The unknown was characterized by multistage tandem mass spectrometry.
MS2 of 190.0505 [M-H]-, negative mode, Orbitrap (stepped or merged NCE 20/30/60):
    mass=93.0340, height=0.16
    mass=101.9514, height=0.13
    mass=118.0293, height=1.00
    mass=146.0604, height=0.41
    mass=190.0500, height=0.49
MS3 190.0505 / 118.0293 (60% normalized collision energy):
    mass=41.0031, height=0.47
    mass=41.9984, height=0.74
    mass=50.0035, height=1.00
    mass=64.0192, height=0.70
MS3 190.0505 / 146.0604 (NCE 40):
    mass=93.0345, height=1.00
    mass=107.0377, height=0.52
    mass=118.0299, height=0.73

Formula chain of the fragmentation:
C10H8NO3-, minus C3H4O2 gives C7H4NO-
C10H8NO3-, minus CO2 gives C9H8NO-
- Write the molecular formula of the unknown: C10H9NO3
- Any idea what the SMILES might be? O=C(O)CCc1nc2ccccc2o1
